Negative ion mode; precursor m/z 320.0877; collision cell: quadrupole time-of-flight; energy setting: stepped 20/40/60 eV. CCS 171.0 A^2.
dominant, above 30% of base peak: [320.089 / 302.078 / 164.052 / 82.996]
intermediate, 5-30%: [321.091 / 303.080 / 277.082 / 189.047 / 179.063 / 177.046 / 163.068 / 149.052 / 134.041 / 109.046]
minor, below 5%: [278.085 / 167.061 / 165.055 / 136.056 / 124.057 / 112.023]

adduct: [M-H]-
candidate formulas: C15H16FN3O2S (+0.8 ppm), C11H12FN9S (+9.1 ppm), C9H16ClF4N5O (-9.3 ppm); 61 CHNOPSFCl formulas within 10 ppm
formula: C15H16FN3O2S
fragments: 302.078 C15H13FN3OS-; 277.082 C14H14FN2OS-; 189.047 C10H6FN2O-; 164.052 C9H7FNO-; 163.068 C9H8FN2-; 149.052 C8H6FN2-; 109.046 C7H6F-; 82.996 C4H3S-
smiles: Cc1c(F)cc(C(N)=O)cc1NCC(=O)NCc1cccs1
